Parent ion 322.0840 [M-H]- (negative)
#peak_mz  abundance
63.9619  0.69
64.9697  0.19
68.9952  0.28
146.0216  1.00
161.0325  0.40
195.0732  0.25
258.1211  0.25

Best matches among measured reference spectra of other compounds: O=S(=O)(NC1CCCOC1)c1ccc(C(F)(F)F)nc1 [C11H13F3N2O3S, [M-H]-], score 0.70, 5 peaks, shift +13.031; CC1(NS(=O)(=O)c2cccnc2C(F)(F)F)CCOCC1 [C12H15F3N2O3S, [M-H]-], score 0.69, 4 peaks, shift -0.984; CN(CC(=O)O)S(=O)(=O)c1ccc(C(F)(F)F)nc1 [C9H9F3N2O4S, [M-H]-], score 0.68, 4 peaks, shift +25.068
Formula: C12H16F3N3O2S
Which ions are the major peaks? 146.0216 C6H3F3N-, 68.9952 CF3-, 64.9697 HO2S-, 63.9619 O2S-
Total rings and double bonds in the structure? 5
What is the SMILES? CN1CCC(NS(=O)(=O)c2cccnc2C(F)(F)F)CC1
Can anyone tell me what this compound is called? N-(1-methylpiperidin-4-yl)-2-(trifluoromethyl)pyridine-3-sulfonamide
Instrument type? Orbitrap ID-X
Collision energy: NCE 45%
